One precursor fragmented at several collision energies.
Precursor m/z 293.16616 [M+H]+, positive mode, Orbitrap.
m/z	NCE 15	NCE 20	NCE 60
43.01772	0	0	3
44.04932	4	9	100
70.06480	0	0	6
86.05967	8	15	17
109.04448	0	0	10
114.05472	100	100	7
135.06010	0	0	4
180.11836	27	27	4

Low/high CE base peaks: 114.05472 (C5H8NO2+) / 44.04932 (C2H6N+).
{"fragments": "180.11836 C11H15FN+, 114.05472 C5H8NO2+, 86.05967 C4H8NO+, 44.04932 C2H6N+", "formula": "C16H21FN2O2", "smiles": "CC(=O)N(C)CC(=O)N1CCCC1Cc1cccc(F)c1"}
